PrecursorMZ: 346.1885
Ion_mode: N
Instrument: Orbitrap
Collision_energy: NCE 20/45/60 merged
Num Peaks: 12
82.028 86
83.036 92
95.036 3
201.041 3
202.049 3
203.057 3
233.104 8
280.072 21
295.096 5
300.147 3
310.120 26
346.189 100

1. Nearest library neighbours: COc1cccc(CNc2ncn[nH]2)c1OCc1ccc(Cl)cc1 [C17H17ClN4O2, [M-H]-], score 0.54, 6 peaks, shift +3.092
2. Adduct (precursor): [M-H]-
3. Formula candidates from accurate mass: C17H25N5O3 (+0.1 ppm), C15H27F2N5S (+0.7 ppm), C12H28F3N5OS (-2.6 ppm); 13 CHNOPSFCl formulas within 5 ppm
4. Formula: C17H25N5O3
5. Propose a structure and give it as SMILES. CCOc1cc(CNc2ncn[nH]2)ccc1OCC(=O)NC(C)(C)C
